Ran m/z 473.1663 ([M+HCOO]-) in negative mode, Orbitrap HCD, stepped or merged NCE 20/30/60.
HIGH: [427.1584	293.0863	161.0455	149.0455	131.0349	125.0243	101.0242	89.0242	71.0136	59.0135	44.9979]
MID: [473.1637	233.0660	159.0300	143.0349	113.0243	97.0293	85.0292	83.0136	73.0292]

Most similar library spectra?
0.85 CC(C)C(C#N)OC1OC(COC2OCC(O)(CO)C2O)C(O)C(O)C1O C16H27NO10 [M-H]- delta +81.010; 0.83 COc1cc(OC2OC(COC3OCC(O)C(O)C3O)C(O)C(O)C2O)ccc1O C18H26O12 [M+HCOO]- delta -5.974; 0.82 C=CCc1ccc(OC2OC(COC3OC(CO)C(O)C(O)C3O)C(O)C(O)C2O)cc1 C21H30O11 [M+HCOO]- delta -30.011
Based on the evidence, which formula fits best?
C20H28O10
Identify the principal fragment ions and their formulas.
293.0863 C11H17O9-; 161.0455 C6H9O5-; 149.0455 C5H9O5-; 131.0349 C5H7O4-; 89.0242 C3H5O3-; 71.0136 C3H3O2-; 59.0135 C2H3O2-; 44.9979 CHO2-
Chemical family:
Lipids and lipid-like molecules > Fatty Acyls > Fatty acyl glycosides
Natural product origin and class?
Shikimates and Phenylpropanoids; Phenylpropanoids (C6-C3); Cinnamic acids and derivatives
Output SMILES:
c1cccc(C=CCOC2OC(COC3OC(CO)C(O)C3O)C(O)C(O)C2O)c1
Assigned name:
Rosarin
Which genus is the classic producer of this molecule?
Rhodiola
